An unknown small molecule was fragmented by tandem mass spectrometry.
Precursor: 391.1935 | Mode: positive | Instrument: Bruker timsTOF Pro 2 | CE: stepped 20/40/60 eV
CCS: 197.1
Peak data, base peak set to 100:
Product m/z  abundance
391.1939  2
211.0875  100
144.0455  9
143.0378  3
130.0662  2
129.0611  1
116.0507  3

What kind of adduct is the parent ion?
[M+H]+
Which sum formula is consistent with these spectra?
C23H23FN4O
Predicted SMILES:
c1ccc2c(c1)c(C(=O)N1CCN(c3ccc(F)cc3)CC1)cn2CCCC#N
